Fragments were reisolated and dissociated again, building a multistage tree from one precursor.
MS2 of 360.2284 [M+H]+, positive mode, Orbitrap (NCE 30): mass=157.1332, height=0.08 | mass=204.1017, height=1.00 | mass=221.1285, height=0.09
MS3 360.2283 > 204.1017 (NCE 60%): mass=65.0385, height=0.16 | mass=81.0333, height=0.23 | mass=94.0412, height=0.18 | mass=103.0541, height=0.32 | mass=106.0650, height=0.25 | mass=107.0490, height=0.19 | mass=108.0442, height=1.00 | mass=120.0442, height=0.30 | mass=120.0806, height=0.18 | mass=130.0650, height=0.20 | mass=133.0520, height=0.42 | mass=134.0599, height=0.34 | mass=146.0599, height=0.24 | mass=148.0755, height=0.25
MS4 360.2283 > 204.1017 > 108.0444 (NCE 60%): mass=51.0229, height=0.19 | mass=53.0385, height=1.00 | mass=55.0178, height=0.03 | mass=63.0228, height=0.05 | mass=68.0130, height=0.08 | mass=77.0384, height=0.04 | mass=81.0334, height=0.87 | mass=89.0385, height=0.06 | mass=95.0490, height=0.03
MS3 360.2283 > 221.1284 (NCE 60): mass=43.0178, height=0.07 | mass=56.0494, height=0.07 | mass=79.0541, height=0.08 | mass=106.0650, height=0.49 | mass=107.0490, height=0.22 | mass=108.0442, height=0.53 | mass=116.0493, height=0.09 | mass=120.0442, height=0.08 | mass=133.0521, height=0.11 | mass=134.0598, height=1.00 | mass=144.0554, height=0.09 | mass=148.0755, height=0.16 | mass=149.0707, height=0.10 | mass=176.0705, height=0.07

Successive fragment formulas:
C20H30N3O3+ -(C8H16N2O)-> C12H14NO2+ -(C6H8O)-> C6H6NO+
C20H30N3O3+ -(C8H13NO)-> C12H17N2O2+
{"formula": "C20H29N3O3", "smiles": "CCOc1ccc(N2CC(NC(=O)NC3CCCCC3C)CC2=O)cc1"}
